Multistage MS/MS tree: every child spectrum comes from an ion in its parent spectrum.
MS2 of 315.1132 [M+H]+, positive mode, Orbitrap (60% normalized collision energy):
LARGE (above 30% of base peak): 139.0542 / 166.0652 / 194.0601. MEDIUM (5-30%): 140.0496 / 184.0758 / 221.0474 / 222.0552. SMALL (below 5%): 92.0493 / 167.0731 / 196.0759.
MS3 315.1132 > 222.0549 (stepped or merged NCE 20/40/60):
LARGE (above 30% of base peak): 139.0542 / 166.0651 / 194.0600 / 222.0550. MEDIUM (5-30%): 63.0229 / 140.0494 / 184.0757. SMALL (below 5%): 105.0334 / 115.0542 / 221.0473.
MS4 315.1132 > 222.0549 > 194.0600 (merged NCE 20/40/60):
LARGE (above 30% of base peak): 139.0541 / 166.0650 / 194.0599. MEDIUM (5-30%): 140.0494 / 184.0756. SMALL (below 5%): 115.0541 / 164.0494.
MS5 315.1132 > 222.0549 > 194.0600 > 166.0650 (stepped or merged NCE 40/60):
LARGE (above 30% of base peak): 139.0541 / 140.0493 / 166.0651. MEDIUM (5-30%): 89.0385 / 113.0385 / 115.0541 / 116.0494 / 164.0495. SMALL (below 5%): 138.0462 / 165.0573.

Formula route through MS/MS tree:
C20H15N2O2+ -(C6H7N)-> C14H8NO2+ -(CO)-> C13H8NO+ -(CO)-> C12H8N+
Formula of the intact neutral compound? C20H14N2O2
Write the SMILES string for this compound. O=C(Nc1ccccc1)c1ccc2noc(-c3ccccc3)c2c1
Known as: N,3-diphenyl-2,1-benzoxazole-5-carboxamide
